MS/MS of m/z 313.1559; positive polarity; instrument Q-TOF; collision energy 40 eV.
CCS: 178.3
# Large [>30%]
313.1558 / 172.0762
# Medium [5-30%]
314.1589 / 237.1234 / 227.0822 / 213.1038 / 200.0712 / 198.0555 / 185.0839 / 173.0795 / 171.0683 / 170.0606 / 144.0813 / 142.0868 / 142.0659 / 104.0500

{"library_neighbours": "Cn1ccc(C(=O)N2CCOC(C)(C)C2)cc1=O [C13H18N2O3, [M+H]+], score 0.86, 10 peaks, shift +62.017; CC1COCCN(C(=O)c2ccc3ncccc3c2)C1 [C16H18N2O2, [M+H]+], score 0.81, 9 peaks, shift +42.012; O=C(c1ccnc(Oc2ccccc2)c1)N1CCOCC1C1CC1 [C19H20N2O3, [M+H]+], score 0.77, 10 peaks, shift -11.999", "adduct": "[M+H]+", "neutral_mass": "312.1474", "formula": "C18H20N2O3", "precursor_ion": "C18H21N2O3+", "fragments": "200.0712 C12H10NO2+; 172.0762 C11H10NO+; 171.0683 C11H9NO+", "smiles": "CC1(C)CN(C(=O)c2ccnc(Oc3ccccc3)c2)CCO1"}
